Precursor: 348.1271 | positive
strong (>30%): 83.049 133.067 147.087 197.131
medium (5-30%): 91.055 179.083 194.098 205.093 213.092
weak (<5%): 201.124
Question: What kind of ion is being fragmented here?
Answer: [M+H]+
Question: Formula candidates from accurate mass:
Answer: C12H20F3NO7 (+1.8 ppm), C18H21NO4S (+2.0 ppm), C11H26NO7PS (+8.8 ppm); 72 CHNOPSFCl formulas within 10 ppm
Question: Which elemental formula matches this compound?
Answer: C18H21NO4S
Question: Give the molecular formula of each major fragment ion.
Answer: 91.055 C7H7+
Question: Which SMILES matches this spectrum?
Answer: COc1ccc(C)cc1S(=O)(=O)NCC1CCOc2ccccc21
Question: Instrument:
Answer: Bruker timsTOF Pro 2
Question: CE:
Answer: 40 eV
Question: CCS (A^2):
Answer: 186.7
